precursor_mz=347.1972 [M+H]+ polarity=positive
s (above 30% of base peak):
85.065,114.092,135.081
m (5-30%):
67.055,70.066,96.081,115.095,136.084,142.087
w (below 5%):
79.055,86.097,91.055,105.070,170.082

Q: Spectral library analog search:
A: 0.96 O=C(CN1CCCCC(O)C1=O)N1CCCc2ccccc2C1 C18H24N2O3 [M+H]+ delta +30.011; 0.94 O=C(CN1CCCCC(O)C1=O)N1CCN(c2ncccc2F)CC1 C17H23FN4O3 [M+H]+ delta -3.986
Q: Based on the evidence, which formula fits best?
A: C19H26N2O4
Q: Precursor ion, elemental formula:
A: C19H27N2O4+
Q: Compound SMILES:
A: c1cc2c(cc1OC)N(C(=O)CN1CCCCC(O)C1=O)CCCC2
Q: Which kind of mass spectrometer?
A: Bruker timsTOF Pro 2
Q: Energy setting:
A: 60 eV
Q: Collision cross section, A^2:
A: 179.4
